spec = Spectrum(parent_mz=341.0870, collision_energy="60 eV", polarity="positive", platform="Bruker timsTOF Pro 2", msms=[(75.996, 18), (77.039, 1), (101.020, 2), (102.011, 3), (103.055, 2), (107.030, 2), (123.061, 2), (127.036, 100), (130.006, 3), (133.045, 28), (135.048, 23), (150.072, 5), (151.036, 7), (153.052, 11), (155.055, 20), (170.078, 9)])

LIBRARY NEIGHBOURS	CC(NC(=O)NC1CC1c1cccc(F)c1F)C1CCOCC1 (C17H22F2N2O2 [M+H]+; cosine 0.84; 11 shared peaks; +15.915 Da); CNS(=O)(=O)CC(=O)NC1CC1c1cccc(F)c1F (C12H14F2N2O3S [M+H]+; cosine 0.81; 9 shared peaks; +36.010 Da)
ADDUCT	[M+H]+
CANDIDATE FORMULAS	C16H20O4S2 (-1.7 ppm), C16H15ClF2N2O2 (+2.1 ppm), C13H19Cl2F5 (+3.9 ppm), C19H14ClFN2O (+5.5 ppm), C17H18F2OS2 (+8.9 ppm); 101 CHNOPSFCl formulas within 10 ppm
FORMULA	C16H15ClF2N2O2
FRAGMENTS	155.055 C8H7F2N+, 135.048 C8H6FN+, 127.036 C7H5F2+
GROUPS	amide; benzene ring; aryl fluoride; aryl chloride
SMILES	Cc1noc(Cl)c1CCC(=O)NC1CC1c1c(F)cccc1F
